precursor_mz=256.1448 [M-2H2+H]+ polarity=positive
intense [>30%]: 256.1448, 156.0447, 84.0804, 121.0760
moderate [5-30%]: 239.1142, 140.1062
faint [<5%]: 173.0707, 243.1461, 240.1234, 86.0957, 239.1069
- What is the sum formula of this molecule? C15H21N3O
- Peak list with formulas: 173.0707 C10H9N2O+; 156.0447 C10H6NO+; 140.1062 C8H14NO+; 121.0760 C7H9N2+; 84.0804 C5H10N+
- Compound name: rac-2-[(1R,2R)-2-aminocyclohexyl]-1-{1H,2H,3H-pyrrolo[2,3-c]pyridin-1-yl}ethan-1-one
- Connectivity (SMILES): NC1CCCCC1CC(=O)N1CCc2ccncc21
- MS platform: Bruker timsTOF Pro 2
- Collision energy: 20 eV
- Collision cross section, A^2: 164.4
